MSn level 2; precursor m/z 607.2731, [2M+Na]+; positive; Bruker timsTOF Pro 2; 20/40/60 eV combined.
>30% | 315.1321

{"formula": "C15H20N2O4", "precursor_ion": "C30H40N4NaO8+", "fragments": "315.1321 C15H20N2NaO4+", "rdbe": "7"}
